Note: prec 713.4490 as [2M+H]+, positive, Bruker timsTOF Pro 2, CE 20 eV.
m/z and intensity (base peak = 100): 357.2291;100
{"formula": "C20H28N4O2", "rdbe": "9"}
